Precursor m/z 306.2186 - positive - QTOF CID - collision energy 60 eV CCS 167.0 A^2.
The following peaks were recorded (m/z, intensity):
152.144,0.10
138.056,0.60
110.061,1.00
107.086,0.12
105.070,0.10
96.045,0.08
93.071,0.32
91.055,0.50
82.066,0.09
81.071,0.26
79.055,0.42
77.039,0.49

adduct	[M+H]+
neutral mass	305.2103
fragments	138.056 C7H8NO2+, 110.061 C6H8NO+, 107.086 C8H11+, 93.071 C7H9+, 91.055 C7H7+, 81.071 C6H9+, 79.055 C6H7+, 77.039 C6H5+
formula	C17H27N3O2
groups	amide, primary amine, piperidine
smiles	Cc1cc(CCC(=O)N2CCCCC2C2(CN)CCC2)no1
